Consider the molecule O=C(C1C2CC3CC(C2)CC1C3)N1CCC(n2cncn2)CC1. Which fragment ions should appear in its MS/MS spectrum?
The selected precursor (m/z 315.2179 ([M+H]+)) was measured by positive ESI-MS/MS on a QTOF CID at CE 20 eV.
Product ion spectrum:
above 30% of base peak: 135.117 [C10H15+]; 153.114 [C7H13N4+]; 315.219 [C18H27N4O+]. 5-30%: 84.081 [C5H10N+]; 163.112 [C11H15O+]. below 5%: 246.185 [C16H24NO+].
CCS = 178.1
